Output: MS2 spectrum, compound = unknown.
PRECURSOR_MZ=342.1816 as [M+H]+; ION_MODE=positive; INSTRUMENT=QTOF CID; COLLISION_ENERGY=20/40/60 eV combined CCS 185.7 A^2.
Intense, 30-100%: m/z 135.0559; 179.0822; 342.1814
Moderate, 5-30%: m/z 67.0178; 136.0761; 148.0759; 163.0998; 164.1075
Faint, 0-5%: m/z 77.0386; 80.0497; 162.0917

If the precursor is [M+H]+, then M = 342.1816 - 1.0073 = 341.1743 Da.
Entry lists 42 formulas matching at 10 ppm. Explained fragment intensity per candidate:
C12H23N9OS -0.9 ppm, 100%
C19H23N3O3 +1.1 ppm, 100%
C16H24FN3O4 -2.2 ppm, 100%
C14H24ClN7O +3.6 ppm, 100%
Parsimony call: C19H23N3O3 (+1.1 ppm, RDBE 10) beats C12H23N9OS, which covers the fragments equally but needs more heteroatom kinds.
Major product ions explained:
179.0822 C9H11N2O2+, loss of C10H13NO
164.1075 C10H14NO+, loss of C9H10N2O2
163.0998 C10H13NO+, loss of C9H11N2O2
148.0759 C9H10NO+, loss of C10H14N2O2
136.0761 C8H10NO+, loss of C11H14N2O2
135.0559 C7H7N2O+, loss of C12H17NO2
67.0178 C4H3O+, loss of C15H21N3O2
Parts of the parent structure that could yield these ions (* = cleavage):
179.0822 *C(=O)c1n[nH]c2c1CC(C)OC2C
164.1075 *N1CCCc2cc(OC)ccc21
163.0998 *N1CCCc2cc(OC)ccc21
148.0759 *Oc1ccc2c(c1)CCCN2*
What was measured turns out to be COc1ccc2c(c1)CCCN2C(=O)c1n[nH]c2c1CC(C)OC2C, i.e. C19H23N3O3.
